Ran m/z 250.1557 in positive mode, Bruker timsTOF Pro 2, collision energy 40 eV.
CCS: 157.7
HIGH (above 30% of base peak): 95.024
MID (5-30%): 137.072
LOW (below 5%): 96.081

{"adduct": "[M+H]+", "formula": "C13H19N3O2", "name": "5-[1-(propan-2-yl)-1H-pyrazole-3-carbonyl]-5-azaspiro[2.4]heptan-7-ol", "smiles": "CC(C)n1ccc(C(=O)N2CC(O)C3(CC3)C2)n1"}
